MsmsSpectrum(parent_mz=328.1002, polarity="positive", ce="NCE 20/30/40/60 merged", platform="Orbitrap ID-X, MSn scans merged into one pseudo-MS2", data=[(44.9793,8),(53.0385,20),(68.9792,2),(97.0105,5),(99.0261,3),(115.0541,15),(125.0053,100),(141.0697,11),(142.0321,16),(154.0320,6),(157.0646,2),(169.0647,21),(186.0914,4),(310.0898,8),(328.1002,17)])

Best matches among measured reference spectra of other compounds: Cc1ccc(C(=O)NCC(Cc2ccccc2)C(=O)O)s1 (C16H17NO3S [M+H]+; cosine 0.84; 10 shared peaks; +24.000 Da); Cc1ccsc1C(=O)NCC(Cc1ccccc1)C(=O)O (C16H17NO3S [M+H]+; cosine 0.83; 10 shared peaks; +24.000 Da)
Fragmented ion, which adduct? [M+H]+
Formulas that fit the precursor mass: C18H17NO3S (0.0 ppm), C10H13N7O6 (+0.6 ppm), C11H14FN7O2S (+4.7 ppm); 32 CHNOPSFCl formulas within 5 ppm
State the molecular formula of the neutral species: C18H17NO3S
Which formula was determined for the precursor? C18H18NO3S+
MS2 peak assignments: 169.0647 C12H9O+, 142.0321 C6H8NOS+, 125.0053 C6H5OS+, 115.0541 C9H7+, 53.0385 C4H5+
Output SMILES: Cc1csc(C(=O)N2CCC3(CC2)OC(=O)c2ccccc23)c1
